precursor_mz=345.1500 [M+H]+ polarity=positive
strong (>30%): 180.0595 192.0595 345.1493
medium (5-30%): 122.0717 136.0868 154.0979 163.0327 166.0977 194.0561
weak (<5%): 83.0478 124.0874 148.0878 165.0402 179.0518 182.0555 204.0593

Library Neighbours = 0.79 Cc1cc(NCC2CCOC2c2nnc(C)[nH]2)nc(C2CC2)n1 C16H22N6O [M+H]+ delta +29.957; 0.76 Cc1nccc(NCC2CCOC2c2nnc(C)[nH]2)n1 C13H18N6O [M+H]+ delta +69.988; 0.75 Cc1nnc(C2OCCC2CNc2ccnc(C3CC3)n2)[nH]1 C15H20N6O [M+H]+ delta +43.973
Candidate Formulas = C16H20N6OS (+2.3 ppm), C15H21F5O3 (+4.8 ppm), C18H18F2N4O (-6.2 ppm); 67 CHNOPSFCl formulas within 10 ppm
Formula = C16H20N6OS
Rdbe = 10
Smiles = CCc1nc(NCc2nnc(C3CCOCC3)[nH]2)c2ccsc2n1
Instrument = Bruker timsTOF Pro 2
Collision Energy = 40 eV
Ccs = 191.3
